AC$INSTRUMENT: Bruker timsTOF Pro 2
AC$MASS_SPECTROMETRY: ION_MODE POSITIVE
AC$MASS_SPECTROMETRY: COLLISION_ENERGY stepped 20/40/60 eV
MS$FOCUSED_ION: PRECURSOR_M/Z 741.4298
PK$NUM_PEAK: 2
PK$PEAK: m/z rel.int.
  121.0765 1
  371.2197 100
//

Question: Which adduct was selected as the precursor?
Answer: [2M+H]+
Question: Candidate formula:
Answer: C19H26N6O2
Question: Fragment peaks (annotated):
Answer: 371.2197 C19H27N6O2+
Question: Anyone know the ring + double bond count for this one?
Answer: 10
Question: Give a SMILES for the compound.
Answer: CN(CCC(=O)N1CCC(C2CC2)C1c1n[nH]c(=O)n1C)c1ccncc1
